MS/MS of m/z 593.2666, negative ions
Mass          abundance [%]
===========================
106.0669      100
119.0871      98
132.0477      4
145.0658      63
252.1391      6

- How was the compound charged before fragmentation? [2M-H]-
- Molecular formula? C18H19NO3
- Main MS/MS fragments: 252.1391 C17H18NO-; 145.0658 C10H9O-; 132.0477 C8H6NO-; 119.0871 C9H11-; 106.0669 C7H8N-
- Groups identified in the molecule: carboxylic acid; amide; benzene ring
- Assigned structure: Cc1ccc(C)c(CC(=O)Nc2cccc(CC(=O)O)c2)c1
- Which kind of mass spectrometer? Bruker timsTOF Pro 2
- CE: 60 eV
- CCS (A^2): 236.6
